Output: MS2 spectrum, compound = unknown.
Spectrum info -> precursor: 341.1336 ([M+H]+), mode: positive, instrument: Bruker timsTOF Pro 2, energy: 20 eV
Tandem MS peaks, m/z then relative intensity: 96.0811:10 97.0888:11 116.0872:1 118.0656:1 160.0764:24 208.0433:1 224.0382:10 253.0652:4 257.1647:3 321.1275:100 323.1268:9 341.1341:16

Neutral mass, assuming [M+H]+: 341.1336 - 1.0073 = 340.1263 Da.
10 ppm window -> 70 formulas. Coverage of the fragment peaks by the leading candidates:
C9H21FN8OS2 -0.2 ppm, 99%
C14H15F3N6O +1.1 ppm, 98%
C16H21FN2O3S +1.9 ppm, 100%
C17H14F2N6 +4.5 ppm, 93%
With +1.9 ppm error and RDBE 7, C16H21FN2O3S fits the fragments better than the alternatives.
The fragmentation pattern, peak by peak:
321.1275 C16H21N2O3S+, loss of hydrogen fluoride (FH)
224.0382 C10H10NO3S+, loss of C6H12FN
97.0888 C6H11N+, loss of C10H11FNO3S
96.0811 C6H10N+, loss of C10H12FNO3S
Annotated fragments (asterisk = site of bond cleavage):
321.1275 *C1(C)CCCN(S(=O)(=O)c2ccc3c(c2)N(C(C)=O)CC3)C1
224.0382 *S(=O)(=O)c1ccc2c(c1)N(C(C)=O)CC2
97.0888 *N1CCCC(*)(C)C1
96.0811 *N1CCCC(*)(C)C1
Identification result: 1-{6-[(3-fluoro-3-methylpiperidin-1-yl)sulfonyl]-2,3-dihydro-1H-indol-1-yl}ethan-1-one (C16H21FN2O3S) with SMILES CC(=O)N1CCc2ccc(S(=O)(=O)N3CCCC(C)(F)C3)cc21.
